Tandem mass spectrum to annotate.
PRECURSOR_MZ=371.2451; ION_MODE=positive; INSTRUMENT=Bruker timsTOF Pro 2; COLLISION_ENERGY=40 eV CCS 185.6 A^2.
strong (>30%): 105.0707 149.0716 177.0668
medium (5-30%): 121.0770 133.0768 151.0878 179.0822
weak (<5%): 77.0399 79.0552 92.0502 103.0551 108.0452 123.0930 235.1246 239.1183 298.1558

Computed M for [M+H]+: 371.2451 - 1.0073 = 370.2378
Elemental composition C21H30N4O2 (+2.6 ppm, RDBE 9), picked from 36 formulas within 10 ppm.
Taking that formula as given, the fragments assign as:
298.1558 C17H20N3O2+, loss of C4H11N
179.0822 C9H11N2O2+, loss of C12H20N2
177.0668 C9H9N2O2+, loss of C12H22N2
151.0878 C8H11N2O+, loss of C13H20N2O
149.0716 C8H9N2O+, loss of C13H22N2O
133.0768 C8H9N2+, loss of C13H22N2O2
123.0930 C7H11N2+, loss of C14H20N2O2
121.0770 C7H9N2+, loss of C14H22N2O2
105.0707 C8H9+, loss of C13H22N4O2
Spectrum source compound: CC(C)N(C)Cc1cccc(CNC(=O)c2cn(C)nc2C2CCOC2)c1, C21H30N4O2.
